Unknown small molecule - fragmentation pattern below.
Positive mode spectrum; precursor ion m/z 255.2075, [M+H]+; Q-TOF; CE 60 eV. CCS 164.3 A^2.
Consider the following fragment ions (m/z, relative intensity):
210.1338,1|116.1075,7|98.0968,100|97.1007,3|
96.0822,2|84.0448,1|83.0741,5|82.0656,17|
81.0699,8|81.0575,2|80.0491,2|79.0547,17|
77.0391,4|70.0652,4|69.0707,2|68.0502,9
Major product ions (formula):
98.0968 C6H12N+, 82.0656 C5H8N+, 79.0547 C6H7+
Q: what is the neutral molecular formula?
C14H26N2O2
Unsaturation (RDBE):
3
Q: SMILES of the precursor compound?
CC1CN(C(=O)NCC2(C)CCCC2)CC(C)O1
